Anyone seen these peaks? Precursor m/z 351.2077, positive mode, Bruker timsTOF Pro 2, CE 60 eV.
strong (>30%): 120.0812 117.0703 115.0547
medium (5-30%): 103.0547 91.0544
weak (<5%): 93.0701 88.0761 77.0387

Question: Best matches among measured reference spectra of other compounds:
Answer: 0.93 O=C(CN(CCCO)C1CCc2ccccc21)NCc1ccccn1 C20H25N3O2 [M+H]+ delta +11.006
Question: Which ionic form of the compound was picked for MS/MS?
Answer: [M+H]+
Question: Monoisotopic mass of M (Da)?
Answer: 350.1994
Question: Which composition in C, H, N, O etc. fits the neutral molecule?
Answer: C22H26N2O2
Question: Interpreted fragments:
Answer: 120.0812 C8H10N+; 117.0703 C9H9+; 115.0547 C9H7+
Question: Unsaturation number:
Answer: 11
Question: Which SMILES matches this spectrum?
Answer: O=C(C(Cc1ccccc1)NC1Cc2ccccc2C1)N1CCOCC1
